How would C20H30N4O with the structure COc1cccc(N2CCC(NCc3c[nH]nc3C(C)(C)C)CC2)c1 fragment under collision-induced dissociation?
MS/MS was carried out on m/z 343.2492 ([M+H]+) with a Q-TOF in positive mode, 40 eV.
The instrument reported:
peak	peak_mz	I(rel)	Annotation
1	137.1076	100	C8H13N2+
2	190.1233	88	C12H16NO+
3	122.0841	32	C7H10N2+
4	95.0608	19	C5H7N2+
5	207.1494	15	C12H19N2O+
6	136.0762	11	C8H10NO+
7	162.0923	4	C10H12NO+
8	83.0607	4	C4H7N2+
9	109.0759	3	C6H9N2+
CCS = 188.6
